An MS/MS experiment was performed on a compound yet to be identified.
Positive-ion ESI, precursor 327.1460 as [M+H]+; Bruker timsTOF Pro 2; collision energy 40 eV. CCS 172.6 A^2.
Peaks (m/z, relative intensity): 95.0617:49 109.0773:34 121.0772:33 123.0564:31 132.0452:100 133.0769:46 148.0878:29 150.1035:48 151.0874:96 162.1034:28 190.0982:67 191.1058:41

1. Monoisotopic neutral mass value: 326.1379
2. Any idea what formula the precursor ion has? C17H19N4O3+
3. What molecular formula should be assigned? C17H18N4O3
4. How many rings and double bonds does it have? 11
5. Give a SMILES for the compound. Cn1nccc1C1OCCC1NC(=O)COc1ccccc1C#N
